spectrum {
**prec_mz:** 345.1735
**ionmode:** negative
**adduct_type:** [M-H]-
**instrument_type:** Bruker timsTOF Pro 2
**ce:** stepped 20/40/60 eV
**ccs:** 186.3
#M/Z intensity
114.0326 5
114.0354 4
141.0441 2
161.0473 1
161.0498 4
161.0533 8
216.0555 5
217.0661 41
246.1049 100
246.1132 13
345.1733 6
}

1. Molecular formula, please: C18H23FN4O2
2. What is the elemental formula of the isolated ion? C18H22FN4O2-
3. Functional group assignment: amide, benzene ring, pyrazole, aryl fluoride
4. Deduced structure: CCN(CC(=O)NC(C)(C)C)C(=O)c1ccc(-n2cccn2)c(F)c1
5. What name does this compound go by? N-tert-butyl-2-{N-ethyl-1-[3-fluoro-4-(1H-pyrazol-1-yl)phenyl]formamido}acetamide
